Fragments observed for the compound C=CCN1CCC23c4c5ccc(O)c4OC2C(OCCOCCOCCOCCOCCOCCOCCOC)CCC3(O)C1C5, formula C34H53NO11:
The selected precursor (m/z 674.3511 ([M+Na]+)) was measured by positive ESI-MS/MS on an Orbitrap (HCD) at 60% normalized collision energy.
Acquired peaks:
97.0259 32 [C3H6NaO2+]
111.0415 66 [C4H8NaO2+]
125.0571 50 [C5H10NaO2+]
141.0522 100 [C5H10NaO3+]
185.0787 27 [C7H14NaO4+]
213.1100 48 [C9H18NaO4+]
229.1053 29 [C9H18NaO5+]
363.1999 28 [C15H32NaO8+]
